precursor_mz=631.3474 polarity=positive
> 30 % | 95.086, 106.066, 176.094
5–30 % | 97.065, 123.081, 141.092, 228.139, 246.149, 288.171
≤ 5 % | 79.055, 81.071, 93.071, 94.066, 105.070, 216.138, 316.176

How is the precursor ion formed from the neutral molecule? [2M+H]+
Determine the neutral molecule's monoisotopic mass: 315.1695
Elemental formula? C16H21N5O2
Ring/double-bond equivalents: 9
Structure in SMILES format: O=C(CCC1CCOCC1)Nc1ccc(Cc2nnn[nH]2)cc1
Instrument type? Bruker timsTOF Pro 2
Energy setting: 60 eV
Collision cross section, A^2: 238.8
